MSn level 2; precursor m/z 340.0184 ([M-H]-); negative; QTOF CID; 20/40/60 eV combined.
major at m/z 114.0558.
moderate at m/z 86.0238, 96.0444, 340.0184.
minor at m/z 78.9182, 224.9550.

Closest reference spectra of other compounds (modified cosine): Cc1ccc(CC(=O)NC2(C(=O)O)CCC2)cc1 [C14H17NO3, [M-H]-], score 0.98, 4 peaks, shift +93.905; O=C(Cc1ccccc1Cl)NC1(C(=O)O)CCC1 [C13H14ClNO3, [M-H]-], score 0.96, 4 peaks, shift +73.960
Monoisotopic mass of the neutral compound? 341.0263
So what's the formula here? C14H16BrNO4
Which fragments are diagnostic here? 78.9182 = bromide
Number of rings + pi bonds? 7
Annotated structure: COc1ccc(Br)c(CC(=O)NC2(C(=O)O)CCC2)c1
What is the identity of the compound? 1-[2-(2-bromo-5-methoxyphenyl)acetamido]cyclobutane-1-carboxylic acid
